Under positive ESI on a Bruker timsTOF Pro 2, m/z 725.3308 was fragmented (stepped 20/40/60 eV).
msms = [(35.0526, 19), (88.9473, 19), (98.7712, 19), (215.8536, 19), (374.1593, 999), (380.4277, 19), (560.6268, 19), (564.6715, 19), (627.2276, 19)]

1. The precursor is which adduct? [2M+Na]+
2. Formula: C19H21N5O2
3. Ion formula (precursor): C38H42N10NaO4+
